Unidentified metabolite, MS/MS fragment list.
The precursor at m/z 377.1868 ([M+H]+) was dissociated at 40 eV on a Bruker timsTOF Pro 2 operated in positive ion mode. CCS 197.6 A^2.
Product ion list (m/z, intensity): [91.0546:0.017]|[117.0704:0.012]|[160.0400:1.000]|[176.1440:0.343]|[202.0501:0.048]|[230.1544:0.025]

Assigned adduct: [M+H]+. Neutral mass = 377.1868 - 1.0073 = 376.1795 Da.
Filtering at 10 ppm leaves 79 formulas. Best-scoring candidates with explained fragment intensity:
C16H24N8OS +0.4 ppm, 100%
C20H25FN2O4 -0.8 ppm, 100%
C23H24N2O3 +2.2 ppm, 100%
Rather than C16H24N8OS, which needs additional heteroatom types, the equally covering C23H24N2O3 is selected (+2.2 ppm, RDBE 13).
Explained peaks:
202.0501 C11H8NO3+, loss of C12H17N
176.1440 C12H18N+, loss of C11H7NO3
160.0400 C9H6NO2+, loss of C14H19NO
Identified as 2-[3-(4-benzylpiperidin-1-yl)-3-oxopropyl]-2,3-dihydro-1H-isoindole-1,3-dione (C23H24N2O3); SMILES: O=C(CCN1C(=O)c2ccccc2C1=O)N1CCC(Cc2ccccc2)CC1
